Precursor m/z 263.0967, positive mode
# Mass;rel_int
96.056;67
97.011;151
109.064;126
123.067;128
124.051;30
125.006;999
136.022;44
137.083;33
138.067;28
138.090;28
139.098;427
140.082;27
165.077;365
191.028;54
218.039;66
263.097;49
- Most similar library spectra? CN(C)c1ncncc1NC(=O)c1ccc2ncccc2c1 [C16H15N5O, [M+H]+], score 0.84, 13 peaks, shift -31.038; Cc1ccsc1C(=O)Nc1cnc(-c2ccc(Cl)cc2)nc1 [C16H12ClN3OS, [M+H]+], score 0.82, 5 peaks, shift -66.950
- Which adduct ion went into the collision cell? [M+H]+
- Candidate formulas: C12H14N4OS (+2.3 ppm), C6H17Cl2FN6 (+7.0 ppm), C14H15ClN2O (+8.1 ppm); 23 CHNOPSFCl formulas within 10 ppm
- Assigned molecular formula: C12H14N4OS
- What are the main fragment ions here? 165.077 C7H9N4O+; 139.098 C6H11N4+; 125.006 C6H5OS+
- Elucidated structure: Cc1cscc1C(=O)Nc1cncnc1N(C)C
- Name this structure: N-[4-(dimethylamino)pyrimidin-5-yl]-4-methylthiophene-3-carboxamide
- Which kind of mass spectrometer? Bruker timsTOF Pro 2
- Collision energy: 40 eV
- CCS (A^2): 161.7
